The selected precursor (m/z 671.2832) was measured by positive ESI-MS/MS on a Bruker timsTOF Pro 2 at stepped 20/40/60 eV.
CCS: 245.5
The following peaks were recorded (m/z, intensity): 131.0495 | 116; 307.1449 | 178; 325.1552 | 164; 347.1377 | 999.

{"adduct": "[2M+Na]+", "formula": "C19H20N2O3", "fragments": "347.1377 C19H20N2NaO3+, 307.1449 C19H19N2O2+, 131.0495 C9H7O+", "name": "3-[(1-benzofuran-2-yl)methyl]-1-{[2-(hydroxymethyl)phenyl]methyl}-3-methylurea", "smiles": "CN(Cc1cc2ccccc2o1)C(=O)NCc1ccccc1CO"}
